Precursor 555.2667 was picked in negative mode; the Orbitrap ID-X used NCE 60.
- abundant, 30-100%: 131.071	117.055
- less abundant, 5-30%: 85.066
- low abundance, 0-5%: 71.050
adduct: [M+HCOO]-
candidate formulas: C23H42O12 (+1.7 ppm), C22H44Cl2N6OS (+2.1 ppm), C26H48Cl2O3S (-3.2 ppm), C23H42ClF2N4O2P (-3.3 ppm), C27H40ClFN2O4 (+4.8 ppm); 103 CHNOPSFCl formulas within 5 ppm
formula: C23H42O12
precursor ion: C24H43O14-
fragments: 131.071 C6H11O3-, 117.055 C5H9O3-, 85.066 C5H9O-
class: Depsipeptides
smiles: CCC(C)C(O)C(=O)OC(C(=O)OC(C(=O)OCC(O)C(O)C(O)C(O)CO)C(C)CC)C(C)C
